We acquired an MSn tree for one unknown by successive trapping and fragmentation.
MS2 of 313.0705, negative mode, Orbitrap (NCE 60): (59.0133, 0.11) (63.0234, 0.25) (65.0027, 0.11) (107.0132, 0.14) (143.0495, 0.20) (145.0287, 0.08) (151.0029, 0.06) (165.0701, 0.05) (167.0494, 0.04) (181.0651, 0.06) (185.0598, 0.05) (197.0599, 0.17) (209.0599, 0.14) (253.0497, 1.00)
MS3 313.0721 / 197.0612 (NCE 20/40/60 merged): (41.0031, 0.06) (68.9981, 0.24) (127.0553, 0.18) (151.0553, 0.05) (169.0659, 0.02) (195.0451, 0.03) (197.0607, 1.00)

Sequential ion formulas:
C17H13O6-, minus C4H4O4 gives C13H9O2-
ADDUCT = [M-H]-
FORMULA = C17H14O6
SMILES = CC(=O)OC1C(=O)c2c(O)cc(O)cc2OC1c1ccccc1
